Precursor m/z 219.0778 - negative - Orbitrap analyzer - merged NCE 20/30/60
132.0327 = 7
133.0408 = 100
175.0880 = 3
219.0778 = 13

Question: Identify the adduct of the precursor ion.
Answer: [M-H]-
Question: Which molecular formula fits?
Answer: C11H12N2O3
Question: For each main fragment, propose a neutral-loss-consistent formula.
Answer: 133.0408 C7H5N2O-; 132.0327 C7H4N2O-
Question: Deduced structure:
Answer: C(CCNc1nc2ccccc2o1)C(=O)O
